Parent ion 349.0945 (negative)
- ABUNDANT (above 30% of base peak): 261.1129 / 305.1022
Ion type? [M-H]-. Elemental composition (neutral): C18H14N4O4. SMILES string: N(c1nccc(Nc2cccc(C(=O)O)c2)n1)c1ccccc1C(=O)O. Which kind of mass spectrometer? Orbitrap ID-X. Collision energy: NCE 20.
